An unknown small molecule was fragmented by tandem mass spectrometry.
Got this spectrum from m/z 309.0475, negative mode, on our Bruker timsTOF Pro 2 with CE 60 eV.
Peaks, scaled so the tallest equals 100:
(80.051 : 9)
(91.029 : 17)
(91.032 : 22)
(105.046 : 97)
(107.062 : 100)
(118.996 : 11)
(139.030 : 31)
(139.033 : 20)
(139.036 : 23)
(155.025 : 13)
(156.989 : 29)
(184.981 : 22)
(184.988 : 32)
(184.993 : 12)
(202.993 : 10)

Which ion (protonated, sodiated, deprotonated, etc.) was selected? [M-H]-
For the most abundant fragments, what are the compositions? 156.989 C7H6ClS-, 118.996 C7H3S-, 107.062 C6H7N2-, 105.046 C6H5N2-, 91.029 C5H3N2-
Any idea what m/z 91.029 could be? C5H3N2-
Neutral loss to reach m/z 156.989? C7H8N2O2
Assigned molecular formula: C14H15ClN2O2S
Calc. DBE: 8
Which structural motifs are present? aniline nitrogen; sulfonamide; benzene ring; pyridine; aryl chloride
Please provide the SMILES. Cc1cc(S(=O)(=O)Nc2ncccc2C)c(C)cc1Cl
